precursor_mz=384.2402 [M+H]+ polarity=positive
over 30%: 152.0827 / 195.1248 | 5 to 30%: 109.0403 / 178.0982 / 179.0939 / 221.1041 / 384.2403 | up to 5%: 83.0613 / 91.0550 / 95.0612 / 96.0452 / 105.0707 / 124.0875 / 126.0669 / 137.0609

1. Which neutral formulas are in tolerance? C12H31FN9O2P (+1.8 ppm), C21H29N5O2 (+2.1 ppm), C13H34ClN9S (-4.5 ppm), C17H35ClFN3O3 (-5.7 ppm); 35 CHNOPSFCl formulas within 10 ppm
2. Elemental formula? C21H29N5O2
3. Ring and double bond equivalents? 10
4. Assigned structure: COc1ccnc(N2CCN(C(=O)NCC(C)(C)Cc3ccccc3)CC2)n1
5. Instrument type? Bruker timsTOF Pro 2
6. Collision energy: 20/40/60 eV combined
7. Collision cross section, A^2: 185.6
